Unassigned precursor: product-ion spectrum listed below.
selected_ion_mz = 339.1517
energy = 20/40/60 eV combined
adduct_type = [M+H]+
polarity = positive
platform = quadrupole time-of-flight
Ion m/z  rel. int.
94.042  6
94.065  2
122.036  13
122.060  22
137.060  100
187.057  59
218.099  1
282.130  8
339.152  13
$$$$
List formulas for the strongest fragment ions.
187.057 C9H9F2O2+, 122.060 C7H8NO+, 122.036 C7H6O2+, 94.042 C6H6O+
Which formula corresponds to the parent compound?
C17H20F2N2O3
Index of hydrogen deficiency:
8
Structural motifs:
amide, methoxy, benzene ring
What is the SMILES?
COc1cc(CN(C)C(=O)c2[nH]c(C)cc2C)ccc1OC(F)F
